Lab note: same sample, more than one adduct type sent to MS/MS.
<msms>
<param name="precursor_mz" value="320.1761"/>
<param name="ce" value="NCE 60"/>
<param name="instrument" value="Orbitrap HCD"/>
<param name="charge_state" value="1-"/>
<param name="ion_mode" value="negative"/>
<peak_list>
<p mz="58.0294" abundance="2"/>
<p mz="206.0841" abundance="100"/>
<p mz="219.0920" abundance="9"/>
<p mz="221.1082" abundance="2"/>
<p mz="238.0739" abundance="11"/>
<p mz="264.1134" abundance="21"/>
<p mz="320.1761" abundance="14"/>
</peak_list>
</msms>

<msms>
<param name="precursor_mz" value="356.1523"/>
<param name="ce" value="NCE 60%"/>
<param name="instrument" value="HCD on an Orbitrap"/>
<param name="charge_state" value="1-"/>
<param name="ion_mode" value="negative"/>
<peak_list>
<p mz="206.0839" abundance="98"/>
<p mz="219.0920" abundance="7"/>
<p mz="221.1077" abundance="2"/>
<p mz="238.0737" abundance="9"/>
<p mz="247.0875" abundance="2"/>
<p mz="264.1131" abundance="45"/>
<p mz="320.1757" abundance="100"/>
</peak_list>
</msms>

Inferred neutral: 321.1834 from 320.1761 as [M-H]-; 321.1829 from 356.1523 as [M+Cl]-
{"formula": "C20H23N3O", "fragments": "from the [M-H]- precursor, 264.1134 C16H14N3O-; 219.0920 C15H11N2-; 206.0841 C14H10N2-", "smiles": "O=C(CCc1ccc2nc(-c3ccccc3)[nH]c2c1)NC(C)(C)C"}
